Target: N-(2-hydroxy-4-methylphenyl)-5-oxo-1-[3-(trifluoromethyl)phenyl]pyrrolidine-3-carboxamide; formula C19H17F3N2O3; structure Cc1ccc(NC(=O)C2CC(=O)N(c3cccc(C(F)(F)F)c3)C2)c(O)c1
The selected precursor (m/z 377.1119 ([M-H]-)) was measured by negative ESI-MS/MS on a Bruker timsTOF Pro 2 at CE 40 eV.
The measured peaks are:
S 30-100%:
122.0615 [C7H8NO-]; 132.0454 [C8H6NO-]; 160.0380 [C7H5F3N-]; 160.0768 [C10H10NO-]; 204.0675 [C11H10NO3-]
M 5-30%:
121.0525 [C7H7NO-]; 172.0766 [C11H10NO-]; 254.0445 [C12H7F3NO2-]
W 0-5%:
107.0505 [C7H7O-]; 120.0250 [C7H3FN-]; 145.0531 [C9H7NO-]; 148.0402 [C8H6NO2-]; 158.0607 [C10H8NO-]; 184.0370 [C9H5F3N-]; 190.0867 [C11H12NO2-]; 216.0664 [C12H10NO3-]
Ion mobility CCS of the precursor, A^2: 191.8
